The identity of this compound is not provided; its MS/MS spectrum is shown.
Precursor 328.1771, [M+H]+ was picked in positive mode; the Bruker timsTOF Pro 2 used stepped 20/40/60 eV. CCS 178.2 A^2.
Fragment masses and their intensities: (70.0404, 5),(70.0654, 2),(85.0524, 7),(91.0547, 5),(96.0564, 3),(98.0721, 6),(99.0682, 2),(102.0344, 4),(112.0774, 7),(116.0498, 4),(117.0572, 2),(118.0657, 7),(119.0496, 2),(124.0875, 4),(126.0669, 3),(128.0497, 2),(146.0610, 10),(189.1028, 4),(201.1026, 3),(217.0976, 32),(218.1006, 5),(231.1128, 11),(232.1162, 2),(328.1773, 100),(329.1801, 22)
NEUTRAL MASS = 327.1695
PRECURSOR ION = C17H22N5O2+
FRAGMENTS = 231.1128 C13H15N2O2+, 217.0976 C12H13N2O2+, 146.0610 C9H8NO+
FORMULA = C17H21N5O2
RDBE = 10
GROUPS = tertiary amine, nitrile, benzene ring, morpholine
SMILES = C1C(c2nncn2CC)OCCN1CCOc1cccc(C#N)c1
